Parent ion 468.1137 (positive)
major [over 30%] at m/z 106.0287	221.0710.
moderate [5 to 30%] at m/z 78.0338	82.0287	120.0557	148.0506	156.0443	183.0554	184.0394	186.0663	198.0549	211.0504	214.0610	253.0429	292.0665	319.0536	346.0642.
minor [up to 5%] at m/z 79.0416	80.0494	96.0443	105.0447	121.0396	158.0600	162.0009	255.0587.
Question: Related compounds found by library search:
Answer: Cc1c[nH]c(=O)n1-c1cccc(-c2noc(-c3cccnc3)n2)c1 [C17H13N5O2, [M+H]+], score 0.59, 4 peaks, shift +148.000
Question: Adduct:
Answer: [M+H]+
Question: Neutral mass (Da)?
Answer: 467.1052
Question: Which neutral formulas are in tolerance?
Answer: C17H27ClF4NO3PS (-2.1 ppm), C14H22N5O11P (+2.3 ppm), C25H17N5O3S (+2.6 ppm), C15H30ClNO9S2 (+2.9 ppm), C20H24Cl2N5O2P (+4.2 ppm); 175 CHNOPSFCl formulas within 5 ppm
Question: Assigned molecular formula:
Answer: C25H17N5O3S
Question: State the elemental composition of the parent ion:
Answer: C25H18N5O3S+
Question: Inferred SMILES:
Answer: O=C(NN=Cc1ccc(Sc2nc3ccccc3c(=O)n2-c2ccccc2)o1)c1ccncc1
Question: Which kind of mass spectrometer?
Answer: Orbitrap ID-X
Question: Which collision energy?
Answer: NCE 45%
